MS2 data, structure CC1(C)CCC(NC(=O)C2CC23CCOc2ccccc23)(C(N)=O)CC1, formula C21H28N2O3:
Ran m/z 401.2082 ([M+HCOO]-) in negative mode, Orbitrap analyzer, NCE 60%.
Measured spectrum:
high (above 30% of base peak)	159.0810 [C11H11O-] 44.9977 169.1341 [C9H17N2O-]
mid (5-30%)	193.1340 [C11H17N2O-] 41.9981 [CNO-] 157.0653 [C11H9O-] 141.0704 [C11H9-] 337.1919 [C21H25N2O2-]
